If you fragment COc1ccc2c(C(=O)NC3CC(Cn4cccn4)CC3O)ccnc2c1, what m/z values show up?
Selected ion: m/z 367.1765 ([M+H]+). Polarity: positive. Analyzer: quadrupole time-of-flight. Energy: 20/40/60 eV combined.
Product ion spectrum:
**large** 158.061	186.055	367.178
**medium** 77.039	79.055	203.082	349.167
**small** 69.045	103.055	117.058	131.051	143.037
Collision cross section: 189.1
